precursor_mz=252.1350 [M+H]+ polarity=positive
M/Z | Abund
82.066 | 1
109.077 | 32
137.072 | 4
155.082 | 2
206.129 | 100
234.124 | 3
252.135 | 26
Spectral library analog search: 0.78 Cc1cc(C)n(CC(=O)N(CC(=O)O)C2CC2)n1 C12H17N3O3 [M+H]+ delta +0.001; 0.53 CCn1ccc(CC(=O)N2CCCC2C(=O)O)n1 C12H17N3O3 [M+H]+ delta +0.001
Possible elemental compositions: C12H17N3O3 (+2.9 ppm), C11H22ClNO3 (-4.4 ppm), C12H17F4N (-7.9 ppm); 9 CHNOPSFCl formulas within 10 ppm
Give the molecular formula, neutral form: C12H17N3O3
Looking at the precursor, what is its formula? C12H18N3O3+
Annotated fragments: 206.129 C11H16N3O+, 137.072 C7H9N2O+, 109.077 C6H9N2+
Neutral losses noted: CH2O2 (formic acid (or H2O + CO)) to 206.129
Report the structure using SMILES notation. c1(C)cc(C)n(CC(=O)NC2(C(=O)O)CCC2)n1
Instrument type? Bruker timsTOF Pro 2
CE: 20 eV
Collision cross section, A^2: 157.5
